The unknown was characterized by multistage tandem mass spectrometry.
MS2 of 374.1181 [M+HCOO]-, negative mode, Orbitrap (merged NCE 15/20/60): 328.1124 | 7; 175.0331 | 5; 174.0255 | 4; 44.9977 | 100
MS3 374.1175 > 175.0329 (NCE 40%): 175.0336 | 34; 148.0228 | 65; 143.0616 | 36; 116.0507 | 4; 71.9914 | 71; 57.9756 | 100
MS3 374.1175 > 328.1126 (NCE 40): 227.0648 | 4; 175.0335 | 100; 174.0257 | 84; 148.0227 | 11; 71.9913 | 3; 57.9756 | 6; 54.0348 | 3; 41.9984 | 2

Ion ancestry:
C18H20N3O4S- -(CH2O2)-> C17H18N3O2S-
What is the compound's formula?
C17H19N3O2S
Write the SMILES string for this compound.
COCCNC(=O)CCc1csc2nc(-c3ccccc3)cn12
